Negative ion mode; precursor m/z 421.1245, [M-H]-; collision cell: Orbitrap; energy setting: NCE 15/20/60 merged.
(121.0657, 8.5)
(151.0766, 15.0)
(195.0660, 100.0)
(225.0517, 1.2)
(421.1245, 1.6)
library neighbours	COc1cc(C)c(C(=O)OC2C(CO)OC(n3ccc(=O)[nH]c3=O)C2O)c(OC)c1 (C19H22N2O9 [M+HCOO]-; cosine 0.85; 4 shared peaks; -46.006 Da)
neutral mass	422.1325
candidate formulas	C28H19FO3 (-0.1 ppm), C19H22N2O9 (-1.8 ppm), C14H21F6N4O2P (+2.7 ppm); 105 CHNOPSFCl formulas within 5 ppm
formula	C19H22N2O9
fragments	195.0660 C10H11O4-; 151.0766 C9H11O2-; 121.0657 C8H9O-
class	Nucleosides, nucleotides, and analogues > Pyrimidine nucleosides
np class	Carbohydrates > Nucleosides
smiles	COc1cc(C)c(C(=O)OC2C(O)C(CO)OC2n2ccc(=O)[nH]c2=O)c(OC)c1
name	kipukasin E
reported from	Aspergillus versicolor
